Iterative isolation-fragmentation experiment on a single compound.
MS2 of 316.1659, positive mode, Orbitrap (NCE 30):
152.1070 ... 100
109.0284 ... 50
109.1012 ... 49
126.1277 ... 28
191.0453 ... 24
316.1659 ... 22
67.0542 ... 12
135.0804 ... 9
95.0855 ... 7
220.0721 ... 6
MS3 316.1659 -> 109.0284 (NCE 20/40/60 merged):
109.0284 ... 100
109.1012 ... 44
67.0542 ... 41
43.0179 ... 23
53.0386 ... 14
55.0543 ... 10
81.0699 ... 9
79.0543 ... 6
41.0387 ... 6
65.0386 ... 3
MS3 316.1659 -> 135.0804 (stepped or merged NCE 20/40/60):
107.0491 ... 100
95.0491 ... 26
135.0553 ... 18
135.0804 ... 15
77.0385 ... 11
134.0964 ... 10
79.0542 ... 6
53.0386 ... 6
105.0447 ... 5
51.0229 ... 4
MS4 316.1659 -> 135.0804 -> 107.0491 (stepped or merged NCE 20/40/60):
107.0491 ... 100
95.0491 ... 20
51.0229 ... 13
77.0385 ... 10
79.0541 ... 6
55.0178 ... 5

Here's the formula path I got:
C17H22N3O3+ -(C8H11N3O2)-> C9H11O+ -(C2H4)-> C7H7O+
Ion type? [M+H]+
Suggest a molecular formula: C17H21N3O3
Identify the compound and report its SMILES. Cc1occc1-c1cc(NC(=O)N2CC3CCCCC3C2)no1
